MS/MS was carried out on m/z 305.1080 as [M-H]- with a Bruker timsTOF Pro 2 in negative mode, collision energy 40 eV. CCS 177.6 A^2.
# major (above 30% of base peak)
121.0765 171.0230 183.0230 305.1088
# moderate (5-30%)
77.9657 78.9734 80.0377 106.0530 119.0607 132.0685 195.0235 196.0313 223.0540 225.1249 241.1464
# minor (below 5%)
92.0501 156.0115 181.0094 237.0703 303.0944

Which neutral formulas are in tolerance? C12H12F2N8 (-0.1 ppm), C14H18N4O2S (+0.8 ppm), C11H16F2N4O4 (+4.3 ppm), C13H23ClN2O2S (-5.2 ppm), C10H20F2O8 (+8.7 ppm); 42 CHNOPSFCl formulas within 10 ppm. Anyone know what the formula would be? C14H18N4O2S. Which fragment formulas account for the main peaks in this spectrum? 183.0230 C7H7N2O2S-, 171.0230 C6H7N2O2S-, 121.0765 C7H9N2-. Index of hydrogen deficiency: 8. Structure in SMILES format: [nH]1nccc1C1CCCN(c2ccc(S(N)(=O)=O)cc2)C1. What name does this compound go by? 4-[3-(1H-pyrazol-5-yl)piperidin-1-yl]benzene-1-sulfonamide.
